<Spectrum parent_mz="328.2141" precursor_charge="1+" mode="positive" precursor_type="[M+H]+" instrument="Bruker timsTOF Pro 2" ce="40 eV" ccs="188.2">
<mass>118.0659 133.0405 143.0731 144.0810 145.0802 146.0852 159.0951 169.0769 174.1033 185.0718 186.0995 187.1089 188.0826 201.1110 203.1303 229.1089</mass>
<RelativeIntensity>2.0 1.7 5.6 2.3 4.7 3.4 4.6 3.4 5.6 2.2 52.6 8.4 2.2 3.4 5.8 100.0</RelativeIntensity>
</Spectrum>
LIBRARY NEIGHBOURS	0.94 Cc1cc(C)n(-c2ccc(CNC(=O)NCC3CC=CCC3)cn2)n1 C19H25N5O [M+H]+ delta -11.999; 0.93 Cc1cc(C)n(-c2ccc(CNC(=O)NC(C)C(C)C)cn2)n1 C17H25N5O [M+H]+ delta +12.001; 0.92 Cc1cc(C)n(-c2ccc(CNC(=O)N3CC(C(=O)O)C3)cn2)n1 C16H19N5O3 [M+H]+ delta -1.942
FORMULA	C18H25N5O
SMILES	C=CCC(CC)NC(=O)NCc1ccc(-n2nc(C)cc2C)nc1
